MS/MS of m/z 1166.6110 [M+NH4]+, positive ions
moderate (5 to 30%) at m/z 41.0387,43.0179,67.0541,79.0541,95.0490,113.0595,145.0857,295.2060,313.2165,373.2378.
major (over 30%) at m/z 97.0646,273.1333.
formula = C59H88O22
groups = ester; alcohol; methoxy; glycoside; benzene ring; steroid-type tetracycle
smiles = COC1CC(OC2CCC3(C)C(=CCC4C3C(OC(C)=O)C(OC(=O)C=Cc3ccccc3)C3(C)C(C(C)O)CCC43O)C2)OC(C)C1OC1CC(OC)C(OC2OC(C)C(OC3OC(CO)C(O)C(O)C3O)C(OC)C2O)C(C)O1
instrument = Orbitrap ID-X, MSn scans merged into one pseudo-MS2
collision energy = merged NCE 15/20/40/60
